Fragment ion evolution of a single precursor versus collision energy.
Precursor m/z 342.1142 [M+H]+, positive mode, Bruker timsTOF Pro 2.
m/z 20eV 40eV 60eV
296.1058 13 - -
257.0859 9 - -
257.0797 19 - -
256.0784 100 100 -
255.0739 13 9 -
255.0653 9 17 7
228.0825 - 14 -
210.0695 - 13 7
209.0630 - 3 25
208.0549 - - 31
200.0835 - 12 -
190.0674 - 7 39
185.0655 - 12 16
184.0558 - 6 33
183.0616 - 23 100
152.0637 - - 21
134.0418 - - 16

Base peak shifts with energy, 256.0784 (C15H11FNO2+) first, then 183.0616 (C13H8F+) at the top of the ramp.
Peak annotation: 296.1058 C18H15FNO2+; 256.0784 C15H11FNO2+; 228.0825 C14H11FNO+; 210.0695 C14H9FN+; 208.0549 C14H7FN+; 184.0558 C12H7FN+; 183.0616 C13H8F+
Which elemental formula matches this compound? C19H16FNO4
Which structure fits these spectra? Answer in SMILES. CC(C)(Oc1cc2c(cc1-c1cc(F)cc(C#N)c1)CCO2)C(=O)O
